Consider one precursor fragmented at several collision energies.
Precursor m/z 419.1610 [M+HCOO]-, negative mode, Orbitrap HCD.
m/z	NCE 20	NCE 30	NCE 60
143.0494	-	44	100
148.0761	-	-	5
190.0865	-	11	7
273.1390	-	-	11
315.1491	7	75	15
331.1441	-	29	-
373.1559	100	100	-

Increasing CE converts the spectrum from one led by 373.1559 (C23H21N2O3-) to one led by 143.0494 (C10H7O-).
1. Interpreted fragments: 373.1559 C23H21N2O3-, 331.1441 C21H19N2O2-, 315.1491 C21H19N2O-, 273.1390 C19H17N2-, 190.0865 C11H12NO2-, 143.0494 C10H7O-
2. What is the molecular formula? C23H22N2O3
3. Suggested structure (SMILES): CC(=O)N1CCCc2ccc(NC(=O)COc3ccc4ccccc4c3)cc21
